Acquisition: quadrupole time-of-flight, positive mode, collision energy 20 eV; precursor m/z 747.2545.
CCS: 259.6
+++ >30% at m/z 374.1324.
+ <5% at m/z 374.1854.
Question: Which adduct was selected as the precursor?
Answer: [2M+H]+
Question: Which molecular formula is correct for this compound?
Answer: C19H17F2N3O3
Question: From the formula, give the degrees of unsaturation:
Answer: 12
